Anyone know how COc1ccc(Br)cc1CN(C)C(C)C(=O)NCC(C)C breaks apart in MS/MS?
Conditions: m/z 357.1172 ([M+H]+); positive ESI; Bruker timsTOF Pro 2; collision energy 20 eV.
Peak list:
Mass	Relative intensity
198.976	1.00
357.118	0.67
256.034	0.34
157.134	0.07
272.064	0.02
CCS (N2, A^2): 179.2
